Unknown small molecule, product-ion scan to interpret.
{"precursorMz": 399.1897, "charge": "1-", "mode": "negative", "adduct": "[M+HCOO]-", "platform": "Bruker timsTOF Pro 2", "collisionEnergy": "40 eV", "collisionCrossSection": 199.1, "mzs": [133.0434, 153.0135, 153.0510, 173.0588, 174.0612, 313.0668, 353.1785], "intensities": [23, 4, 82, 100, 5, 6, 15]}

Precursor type [M+HCOO]-; M(neutral) = 399.1897 - 44.9982 = 354.1915 Da.
Within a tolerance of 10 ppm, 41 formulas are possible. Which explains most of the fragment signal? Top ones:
C19H25F3N2O -1.1 ppm, 96%
C22H24F2N2 +2.1 ppm, 97%
C12H22F4N8 +3.2 ppm, 97%
C19H31ClN2S +5.2 ppm, 97%
C10H27N8O4P +6.2 ppm, 97%
Both C19H25F3N2O and C22H24F2N2 account for the product ions equally. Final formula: C19H25F3N2O (-1.1 ppm, RDBE 7).
Formulas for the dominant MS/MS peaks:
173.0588 C9H8F3-, loss of C11H18N2O3
153.0510 C9H7F2-, loss of C11H19FN2O3
Annotation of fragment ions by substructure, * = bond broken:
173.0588 *C(C)c1ccc(C(F)(F)F)cc1
The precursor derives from 1-cyclopropyl-N-{2-[4-(trifluoromethyl)phenyl]propyl}piperidine-4-carboxamide (C19H25F3N2O), SMILES c1(C(C)CNC(=O)C2CCN(C3CC3)CC2)ccc(C(F)(F)F)cc1.
